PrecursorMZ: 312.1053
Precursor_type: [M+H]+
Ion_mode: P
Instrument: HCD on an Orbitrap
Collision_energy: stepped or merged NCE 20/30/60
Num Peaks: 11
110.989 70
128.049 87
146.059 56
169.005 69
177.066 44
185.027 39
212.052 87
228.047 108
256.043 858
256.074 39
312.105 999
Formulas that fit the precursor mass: C18H17NO2S (+0.1 ppm), C12H16F3NO5 (-0.1 ppm), C9H19FN5O2PS (-0.3 ppm), C13H20F3NS2 (-2.9 ppm); 22 CHNOPSFCl formulas within 5 ppm. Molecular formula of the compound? C18H17NO2S. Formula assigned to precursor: C18H18NO2S+. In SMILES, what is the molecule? CCCCOC(=O)c1cc(-c2cccs2)nc2ccccc12.
